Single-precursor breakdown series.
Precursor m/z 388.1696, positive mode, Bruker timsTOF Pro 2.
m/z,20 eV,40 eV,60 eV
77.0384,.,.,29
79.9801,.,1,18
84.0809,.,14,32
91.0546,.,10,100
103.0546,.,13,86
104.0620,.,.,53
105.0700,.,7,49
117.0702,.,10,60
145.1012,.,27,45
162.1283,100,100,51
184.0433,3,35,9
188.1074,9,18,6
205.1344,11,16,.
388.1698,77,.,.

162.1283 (C11H16N+) is most intense at low collision energy but is overtaken by 91.0546 (C7H7+) at high collision energy.
Which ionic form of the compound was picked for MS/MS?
[M+H]+
Provide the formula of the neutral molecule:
C20H25N3O3S
Output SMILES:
CC(NC(=O)N1CCC(c2ccccc2)CC1)c1cccc(S(N)(=O)=O)c1
